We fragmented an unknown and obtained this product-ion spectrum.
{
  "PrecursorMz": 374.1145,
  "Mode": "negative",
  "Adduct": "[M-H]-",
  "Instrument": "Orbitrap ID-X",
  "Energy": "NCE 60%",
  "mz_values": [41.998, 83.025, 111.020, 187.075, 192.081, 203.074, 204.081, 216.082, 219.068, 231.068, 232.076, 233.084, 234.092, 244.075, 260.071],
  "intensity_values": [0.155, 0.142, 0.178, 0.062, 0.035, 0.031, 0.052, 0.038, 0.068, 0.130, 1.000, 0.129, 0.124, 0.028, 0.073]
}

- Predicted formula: C21H17N3O4
- Proposed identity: Nortadalafil
- Structure, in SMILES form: O=C1NCC(=O)N2C1Cc1c([nH]c3ccccc13)C2c1ccc2c(c1)OCO2
